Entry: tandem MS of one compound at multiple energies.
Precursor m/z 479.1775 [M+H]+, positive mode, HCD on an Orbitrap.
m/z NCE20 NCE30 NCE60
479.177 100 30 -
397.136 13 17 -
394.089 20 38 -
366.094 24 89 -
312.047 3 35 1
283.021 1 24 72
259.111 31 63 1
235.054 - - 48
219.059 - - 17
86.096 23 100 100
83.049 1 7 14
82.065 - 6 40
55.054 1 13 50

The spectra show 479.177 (C22H31N4O4S2+) as the strongest signal at low energy, with 86.096 (C5H12N+) taking its place at high energy.
1. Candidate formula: C22H30N4O4S2
2. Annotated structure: Cc1sc(-c2noc(C3CCC3)n2)cc1S(=O)(=O)N1CCC(C(=O)N2CCCCC2)CC1
3. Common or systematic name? 1-{[5-(5-CYCLOBUTYL-1,2,4-OXADIAZOL-3-YL)-2-METHYLTHIOPHEN-3-YL]SULFONYL}-4-(PIPERIDINE-1-CARBONYL)PIPERIDINE
